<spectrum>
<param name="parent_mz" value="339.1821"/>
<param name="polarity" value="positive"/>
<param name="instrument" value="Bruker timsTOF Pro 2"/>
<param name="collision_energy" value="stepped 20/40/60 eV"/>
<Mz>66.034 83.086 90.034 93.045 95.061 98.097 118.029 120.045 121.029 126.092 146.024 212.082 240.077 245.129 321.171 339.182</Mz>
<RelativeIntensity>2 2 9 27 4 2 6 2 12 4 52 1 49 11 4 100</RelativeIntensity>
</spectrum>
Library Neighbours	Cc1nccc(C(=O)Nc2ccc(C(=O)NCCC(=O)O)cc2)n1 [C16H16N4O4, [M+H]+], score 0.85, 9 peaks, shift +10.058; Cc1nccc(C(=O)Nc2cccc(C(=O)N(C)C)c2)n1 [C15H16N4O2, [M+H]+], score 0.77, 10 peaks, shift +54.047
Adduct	[M+H]+
Neutral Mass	338.1743
Candidate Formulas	C14H25F3N4S (-1.1 ppm), C19H22N4O2 (+1.6 ppm), C9H23FN10OS (-3.8 ppm), C11H27ClN8S (-5.8 ppm), C16H28F2O3S (+6.2 ppm); 38 CHNOPSFCl formulas within 10 ppm
Formula	C19H22N4O2
Precursor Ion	C19H23N4O2+
Fragments	240.077 C13H10N3O2+, 146.024 C8H4NO2+, 93.045 C5H5N2+
Smiles	Cc1nccc(C(=O)Nc2ccc(C(=O)N3CCCCCC3)cc2)n1
